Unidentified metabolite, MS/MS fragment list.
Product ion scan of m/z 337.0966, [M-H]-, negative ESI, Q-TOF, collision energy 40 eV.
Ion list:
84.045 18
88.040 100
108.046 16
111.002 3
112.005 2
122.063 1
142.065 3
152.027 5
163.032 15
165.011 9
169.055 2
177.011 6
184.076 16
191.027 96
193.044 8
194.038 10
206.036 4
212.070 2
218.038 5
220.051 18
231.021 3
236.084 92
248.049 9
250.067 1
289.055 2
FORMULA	C16H19ClN2O4
SMILES	Clc1cccc(C2C(C(=O)N(C)CC(=O)O)CCC(=O)N2C)c1
